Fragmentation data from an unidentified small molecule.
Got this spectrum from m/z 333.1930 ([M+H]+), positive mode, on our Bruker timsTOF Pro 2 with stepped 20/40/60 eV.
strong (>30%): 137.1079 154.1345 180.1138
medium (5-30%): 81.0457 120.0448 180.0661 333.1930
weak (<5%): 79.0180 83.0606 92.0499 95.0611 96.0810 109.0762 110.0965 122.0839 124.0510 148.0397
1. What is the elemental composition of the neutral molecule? C17H24N4O3
2. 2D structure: COC(=O)c1c(C)[nH]c(C(=O)NCc2nccn2CC(C)C)c1C
3. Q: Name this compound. methyl 2,4-dimethyl-5-({[1-(2-methylpropyl)-1H-imidazol-2-yl]methyl}carbamoyl)-1H-pyrrole-3-carboxylate
